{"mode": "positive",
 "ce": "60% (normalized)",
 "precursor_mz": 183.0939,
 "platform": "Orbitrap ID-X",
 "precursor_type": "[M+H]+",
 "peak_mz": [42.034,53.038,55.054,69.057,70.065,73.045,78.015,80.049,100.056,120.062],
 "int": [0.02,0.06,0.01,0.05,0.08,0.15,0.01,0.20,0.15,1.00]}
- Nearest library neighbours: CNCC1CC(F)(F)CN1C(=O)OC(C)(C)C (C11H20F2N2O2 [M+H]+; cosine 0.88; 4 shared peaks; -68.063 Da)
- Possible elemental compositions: C6H12F2N2O2 (-0.3 ppm), C11H15Cl (+2.2 ppm), C7H16FO2P (-3.1 ppm), C8H16ClFO (-4.1 ppm)
- Neutral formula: C6H12F2N2O2
- Major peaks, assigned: 120.062 C5H8F2N+; 100.056 C5H7FN+; 70.065 C4H8N+
- Degrees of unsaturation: 1
- Tentative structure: NCCCC(N)(C(=O)O)C(F)F
- Known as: Eflornithine
